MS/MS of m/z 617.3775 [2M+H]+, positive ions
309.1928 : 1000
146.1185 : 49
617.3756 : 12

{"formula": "C15H24N4O3", "fragments": "309.1928 C15H25N4O3+; 146.1185 C7H16NO2+", "smiles": "COCC1(O)CCN(C(=O)NC2CCc3cn[nH]c3C2)CC1", "instrument": "Bruker timsTOF Pro 2", "collision_energy": "20 eV", "ccs": "238.8"}
